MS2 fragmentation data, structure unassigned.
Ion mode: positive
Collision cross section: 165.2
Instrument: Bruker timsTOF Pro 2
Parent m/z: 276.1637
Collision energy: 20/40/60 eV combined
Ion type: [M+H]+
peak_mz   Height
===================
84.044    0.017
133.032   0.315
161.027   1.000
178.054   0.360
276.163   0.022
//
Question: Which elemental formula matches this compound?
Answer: C13H25NO3S
Question: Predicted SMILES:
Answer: CCC(CC)(CC)NC(=O)CC1CCS(=O)(=O)C1
